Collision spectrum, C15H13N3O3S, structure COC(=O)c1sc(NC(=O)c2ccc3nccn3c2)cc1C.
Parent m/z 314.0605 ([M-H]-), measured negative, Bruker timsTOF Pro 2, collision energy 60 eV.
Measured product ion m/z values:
M/Z | 82.996 | 91.030 | 110.007 | 117.046 | 141.045 | 142.042 | 156.056 | 165.046 | 173.017 | 184.052 | 197.017 | 221.059 | 222.067 | 226.044 | 239.016 | 254.039
relative abundance | 0.30 | 0.21 | 0.13 | 1.00 | 0.08 | 0.12 | 0.10 | 0.05 | 0.05 | 0.33 | 0.09 | 0.25 | 0.13 | 0.06 | 0.10 | 0.19
CCS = 175.6
